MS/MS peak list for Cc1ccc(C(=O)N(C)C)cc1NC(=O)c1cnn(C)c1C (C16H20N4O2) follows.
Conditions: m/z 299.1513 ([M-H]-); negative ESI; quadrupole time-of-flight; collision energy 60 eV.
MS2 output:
80.0378  253 (C4H4N2-) / 93.0445  78 (C5H5N2-) / 95.0619  862 (C5H7N2-) / 105.0568  77 (C7H7N-) / 131.0379  1000 / 149.1067  23 (C9H13N2-) / 167.0591  24 / 167.0621  43 (C11H7N2-) / 177.1031  86 (C10H13N2O-) / 187.0526  72 (C10H7N2O2-) / 203.0823  64 (C11H11N2O2-) / 203.0851  22
Ion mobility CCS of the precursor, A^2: 179.8
